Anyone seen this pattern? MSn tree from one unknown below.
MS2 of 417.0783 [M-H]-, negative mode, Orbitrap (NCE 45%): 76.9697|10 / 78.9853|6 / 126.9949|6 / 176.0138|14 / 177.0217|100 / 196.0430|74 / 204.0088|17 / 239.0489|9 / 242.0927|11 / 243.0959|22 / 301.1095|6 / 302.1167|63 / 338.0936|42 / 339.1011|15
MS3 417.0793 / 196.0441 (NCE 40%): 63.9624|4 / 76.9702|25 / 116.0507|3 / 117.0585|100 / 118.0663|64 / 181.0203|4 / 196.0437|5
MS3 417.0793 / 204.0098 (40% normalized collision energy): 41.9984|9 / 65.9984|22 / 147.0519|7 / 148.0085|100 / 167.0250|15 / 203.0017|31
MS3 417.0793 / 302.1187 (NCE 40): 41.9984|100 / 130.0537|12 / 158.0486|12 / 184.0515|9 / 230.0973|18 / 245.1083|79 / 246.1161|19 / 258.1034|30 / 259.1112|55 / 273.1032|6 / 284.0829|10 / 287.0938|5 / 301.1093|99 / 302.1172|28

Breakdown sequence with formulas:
C19H18ClN4O3S-, minus C10H8ClN3O gives C9H10NO2S-
C19H18ClN4O3S-, minus CH4ClO2S gives C18H14N4O-
Elemental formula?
C19H19ClN4O3S
Structure, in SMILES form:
CC(NC(=O)c1cn[nH]c1-c1ccc(Cl)cc1)c1cccc(NS(C)(=O)=O)c1
